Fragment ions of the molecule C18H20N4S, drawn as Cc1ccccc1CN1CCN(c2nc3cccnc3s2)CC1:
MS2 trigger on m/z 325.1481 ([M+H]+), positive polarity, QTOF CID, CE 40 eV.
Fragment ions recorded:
peak_mz 77.039; h 5.7; assignment C6H5+
peak_mz 79.055; h 6.1; assignment C6H7+
peak_mz 103.055; h 5.2; assignment C8H7+
peak_mz 105.070; h 100.0; assignment C8H9+
